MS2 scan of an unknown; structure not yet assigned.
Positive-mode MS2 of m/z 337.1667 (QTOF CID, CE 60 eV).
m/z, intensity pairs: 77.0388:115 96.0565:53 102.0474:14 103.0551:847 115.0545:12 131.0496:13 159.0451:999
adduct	[M+H]+
neutral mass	336.1586
fragments	159.0451 C10H7O2+; 103.0551 C8H7+; 77.0388 C6H5+
formula	C19H20N4O2
smiles	Cc1cccc2cc(C(=O)N3CCC(Nc4cccnn4)CC3)oc12
